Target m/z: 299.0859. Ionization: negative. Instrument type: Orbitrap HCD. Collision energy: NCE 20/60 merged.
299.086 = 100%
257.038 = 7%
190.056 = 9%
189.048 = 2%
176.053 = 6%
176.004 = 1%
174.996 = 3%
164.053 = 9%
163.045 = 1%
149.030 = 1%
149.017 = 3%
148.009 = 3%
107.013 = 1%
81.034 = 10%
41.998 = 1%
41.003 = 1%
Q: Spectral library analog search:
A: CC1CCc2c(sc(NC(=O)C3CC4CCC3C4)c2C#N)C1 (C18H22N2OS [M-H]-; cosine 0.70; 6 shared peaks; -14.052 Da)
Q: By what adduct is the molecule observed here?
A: [M-H]-
Q: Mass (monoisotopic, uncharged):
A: 300.0932
Q: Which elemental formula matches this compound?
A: C16H16N2O2S
Q: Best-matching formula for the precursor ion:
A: C16H15N2O2S-
Q: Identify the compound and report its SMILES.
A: Cc1ccc(C(=O)Nc2sc3c(c2C#N)CCC(C)C3)o1
